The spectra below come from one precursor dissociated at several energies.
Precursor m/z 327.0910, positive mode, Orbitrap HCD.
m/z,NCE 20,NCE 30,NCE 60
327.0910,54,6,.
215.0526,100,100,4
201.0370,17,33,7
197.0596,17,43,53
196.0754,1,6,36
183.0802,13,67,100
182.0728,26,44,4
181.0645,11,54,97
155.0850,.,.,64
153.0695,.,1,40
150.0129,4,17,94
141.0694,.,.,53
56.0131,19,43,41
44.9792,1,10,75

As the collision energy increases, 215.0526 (C13H11OS+) gives way to 183.0802 (C13H11O+) as the dominant ion.
Ion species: [M+H]+
MolecularFormula: C16H14N4O2S
Any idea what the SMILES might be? c1cc(C(=O)CSc2nnnn2C)ccc1Oc1ccccc1
